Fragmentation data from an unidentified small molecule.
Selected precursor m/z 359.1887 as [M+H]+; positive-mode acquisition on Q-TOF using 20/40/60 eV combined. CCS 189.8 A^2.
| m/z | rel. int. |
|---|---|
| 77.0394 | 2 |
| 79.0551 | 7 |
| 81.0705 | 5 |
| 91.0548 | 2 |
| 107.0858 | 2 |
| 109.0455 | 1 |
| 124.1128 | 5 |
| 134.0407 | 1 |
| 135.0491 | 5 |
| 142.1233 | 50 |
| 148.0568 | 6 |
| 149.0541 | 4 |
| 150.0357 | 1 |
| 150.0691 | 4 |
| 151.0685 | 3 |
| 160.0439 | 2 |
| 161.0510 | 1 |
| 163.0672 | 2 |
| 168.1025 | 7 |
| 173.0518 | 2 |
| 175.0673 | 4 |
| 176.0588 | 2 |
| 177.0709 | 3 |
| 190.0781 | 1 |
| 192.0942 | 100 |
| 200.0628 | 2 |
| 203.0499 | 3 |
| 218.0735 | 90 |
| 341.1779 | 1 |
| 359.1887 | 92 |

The [M+H]+ assignment implies a neutral mass of 359.1887 - 1.0073 = 358.1814 Da.
My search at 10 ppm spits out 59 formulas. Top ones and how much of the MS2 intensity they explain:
C20H27N2O2P +1.1 ppm, 93%
C19H23FN4O2 +2.6 ppm, 98%
C9H21F3N10O2 +3.7 ppm, 93%
C22H22N4O +5.8 ppm, 88%
Result: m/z 109.0455 explained (C7H6F+, C19H23FN4O2); not explained (C20H27N2O2P).
C19H23FN4O2 was retained as the molecular formula: +2.6 ppm, RDBE 10, best fragment agreement.
Main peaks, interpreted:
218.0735 C11H9FN3O+, loss of C8H15NO
192.0942 C10H11FN3+, loss of C9H13NO2
168.1025 C9H14NO2+, loss of C10H10FN3
142.1233 C8H16NO+, loss of C11H8FN3O
124.1128 C8H14N+, loss of C11H10FN3O2
The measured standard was N-[5-(4-fluorophenyl)-1-methyl-1H-pyrazol-3-yl]-7-(hydroxymethyl)-6-azaspiro[3.4]octane-6-carboxamide (C19H23FN4O2), SMILES Fc1ccc(-c2cc(NC(=O)N3CC4(CCC4)CC3CO)nn2C)cc1.
